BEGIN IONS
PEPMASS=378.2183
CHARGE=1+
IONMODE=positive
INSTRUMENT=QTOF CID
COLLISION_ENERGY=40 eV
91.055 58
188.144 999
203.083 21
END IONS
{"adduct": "[M+H]+", "candidate_formulas": "C15H29ClFN7O (+1.1 ppm), C14H29FN7O2P (+1.6 ppm), C23H27N3O2 (+1.8 ppm); 43 CHNOPSFCl formulas within 10 ppm", "formula": "C23H27N3O2", "precursor_ion": "C23H28N3O2+", "smiles": "CCn1c(CN2CCC(C)(c3ccccc3)CC2)nc2cc(C(=O)O)ccc21", "name": "1-ethyl-2-[(4-methyl-4-phenylpiperidin-1-yl)methyl]-1H-1,3-benzodiazole-5-carboxylic acid"}
